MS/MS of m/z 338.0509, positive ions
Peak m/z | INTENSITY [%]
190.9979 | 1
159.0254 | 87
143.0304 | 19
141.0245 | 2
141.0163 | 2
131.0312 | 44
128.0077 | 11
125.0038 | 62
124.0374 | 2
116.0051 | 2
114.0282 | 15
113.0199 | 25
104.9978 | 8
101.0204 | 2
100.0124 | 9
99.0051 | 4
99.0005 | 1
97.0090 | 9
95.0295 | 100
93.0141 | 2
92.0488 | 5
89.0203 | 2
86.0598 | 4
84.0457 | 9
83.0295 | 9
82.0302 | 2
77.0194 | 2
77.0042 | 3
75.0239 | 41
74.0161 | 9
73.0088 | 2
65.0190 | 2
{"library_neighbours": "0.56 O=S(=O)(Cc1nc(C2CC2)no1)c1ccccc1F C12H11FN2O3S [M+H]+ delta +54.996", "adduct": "[M+H]+", "formula": "C12H13F2NO6S", "groups": "carboxylic acid; methoxy; sulfonamide; benzene ring; morpholine; aryl fluoride", "smiles": "COc1cc(F)c(S(=O)(=O)N2CCOC(C(=O)O)C2)cc1F", "instrument": "Bruker timsTOF Pro 2", "collision_energy": "60 eV", "ccs": "164.0"}
